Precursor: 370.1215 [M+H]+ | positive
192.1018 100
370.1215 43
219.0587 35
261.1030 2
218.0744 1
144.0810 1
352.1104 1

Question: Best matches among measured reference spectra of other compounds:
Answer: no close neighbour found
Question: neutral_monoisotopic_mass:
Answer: 369.1147
Question: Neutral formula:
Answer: C19H19N3O3S
Question: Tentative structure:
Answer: O=C(COc1ccccc1)NCCCn1nc(-c2cccs2)ccc1=O
Question: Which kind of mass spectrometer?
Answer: Orbitrap ID-X
Question: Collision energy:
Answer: NCE 20
